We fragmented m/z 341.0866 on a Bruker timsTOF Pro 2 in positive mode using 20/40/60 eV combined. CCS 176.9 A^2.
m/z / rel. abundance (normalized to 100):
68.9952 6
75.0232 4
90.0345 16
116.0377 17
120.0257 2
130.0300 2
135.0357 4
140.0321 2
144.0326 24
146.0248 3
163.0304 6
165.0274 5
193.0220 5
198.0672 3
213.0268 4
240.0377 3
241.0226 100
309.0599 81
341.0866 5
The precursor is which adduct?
[M+H]+
What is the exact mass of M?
340.0783
Which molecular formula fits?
C14H11F3N4O3
Precursor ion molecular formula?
C14H12F3N4O3+
Which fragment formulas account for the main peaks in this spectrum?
309.0599 C13H8F3N4O2+, 213.0268 C9H4F3N2O+, 68.9952 CF3+
What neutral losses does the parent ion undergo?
CH4O (methanol) to 309.0599
Molecular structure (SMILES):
COC(C)c1noc(-c2ccc(-c3noc(C(F)(F)F)n3)cc2)n1
